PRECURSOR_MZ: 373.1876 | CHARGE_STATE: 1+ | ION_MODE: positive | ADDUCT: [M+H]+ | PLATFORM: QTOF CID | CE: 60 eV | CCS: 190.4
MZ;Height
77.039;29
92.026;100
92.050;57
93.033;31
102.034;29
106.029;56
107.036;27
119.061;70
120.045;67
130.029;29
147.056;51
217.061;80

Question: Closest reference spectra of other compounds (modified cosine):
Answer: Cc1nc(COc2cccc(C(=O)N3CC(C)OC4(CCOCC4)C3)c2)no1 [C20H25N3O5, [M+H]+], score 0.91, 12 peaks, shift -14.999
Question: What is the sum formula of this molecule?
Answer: C19H24N4O4
Question: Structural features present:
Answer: amide, tertiary amine, benzene ring, morpholine
Question: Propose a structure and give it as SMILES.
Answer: Cc1nc(COc2cccc(C(=O)NCC3CN(C4CC4)CCO3)c2)no1
Question: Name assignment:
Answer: N-[(4-cyclopropylmorpholin-2-yl)methyl]-3-[(5-methyl-1,2,4-oxadiazol-3-yl)methoxy]benzamide
